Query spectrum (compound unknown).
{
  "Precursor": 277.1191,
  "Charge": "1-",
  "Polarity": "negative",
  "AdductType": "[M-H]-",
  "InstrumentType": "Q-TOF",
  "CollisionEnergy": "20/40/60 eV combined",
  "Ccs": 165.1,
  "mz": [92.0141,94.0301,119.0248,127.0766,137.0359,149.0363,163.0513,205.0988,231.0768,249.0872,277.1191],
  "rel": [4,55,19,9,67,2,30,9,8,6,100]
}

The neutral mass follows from [M-H]- as 277.1191 + 1.0073 = 278.1264 Da.
With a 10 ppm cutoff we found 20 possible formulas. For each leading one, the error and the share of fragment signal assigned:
C14H18N2O4 -1.0 ppm, 100%
C8H19N6O3P +2.7 ppm, 75%
C12H17F3N2O2 +7.8 ppm, 71%
C10H14N8O2 +8.6 ppm, 96%
Fragment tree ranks C14H18N2O4 first (-1.0 ppm, RDBE 7).
How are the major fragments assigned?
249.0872 C12H13N2O4-, loss of ethylene (C2H4)
231.0768 C12H11N2O3-, loss of ethanol (C2H6O)
205.0988 C11H13N2O2-, loss of C3H4O2
163.0513 C8H7N2O2-, loss of C6H10O2
137.0359 C6H5N2O2-, loss of C8H12O2
127.0766 C7H11O2-, loss of C7H6N2O2
119.0248 C6H3N2O-, loss of C8H14O3
94.0301 C5H4NO-, loss of C9H13NO3
92.0141 C5H2NO-, loss of C9H15NO3
Parts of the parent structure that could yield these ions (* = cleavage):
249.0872 *OC(=O)C1CCCN(C(=O)c2cccnc2O)C1
231.0768 *C(=O)C1CCCN(C(=O)c2cccnc2O)C1
205.0988 *C1CCCN(C(=O)c2cccnc2O)C1
137.0359 *N(*)C(=O)c1cccnc1O
We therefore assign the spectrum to CCOC(=O)C1CCCN(C(=O)c2cccnc2O)C1, a compound of formula C14H18N2O4.
